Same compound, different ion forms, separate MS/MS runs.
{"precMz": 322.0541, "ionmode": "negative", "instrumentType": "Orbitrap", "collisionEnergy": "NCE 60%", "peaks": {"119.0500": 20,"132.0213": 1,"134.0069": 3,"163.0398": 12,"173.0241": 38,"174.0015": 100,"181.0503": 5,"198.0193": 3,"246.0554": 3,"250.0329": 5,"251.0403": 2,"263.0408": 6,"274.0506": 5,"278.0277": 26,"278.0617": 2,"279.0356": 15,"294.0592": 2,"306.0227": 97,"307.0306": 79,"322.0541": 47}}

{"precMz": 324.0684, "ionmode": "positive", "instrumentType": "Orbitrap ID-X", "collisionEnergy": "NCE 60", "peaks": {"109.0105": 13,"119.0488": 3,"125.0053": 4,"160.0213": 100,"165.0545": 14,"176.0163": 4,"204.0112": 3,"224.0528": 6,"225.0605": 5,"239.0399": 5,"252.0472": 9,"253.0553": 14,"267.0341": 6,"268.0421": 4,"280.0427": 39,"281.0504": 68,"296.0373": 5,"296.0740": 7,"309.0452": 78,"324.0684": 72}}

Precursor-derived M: 323.0614 from 322.0541 as [M-H]-, 323.0611 from 324.0684 as [M+H]+.
Question: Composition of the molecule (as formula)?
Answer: C18H13NO3S
Question: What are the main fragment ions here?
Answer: from the [M-H]- precursor, 307.0306 C17H9NO3S-; 306.0227 C17H8NO3S-; 278.0277 C16H8NO2S-; 173.0241 C10H5O3-; 119.0500 C8H7O-
Question: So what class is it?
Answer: 1-benzopyrans
Question: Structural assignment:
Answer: CCc1cc2c(=O)c(-c3nc4ccccc4s3)coc2cc1O
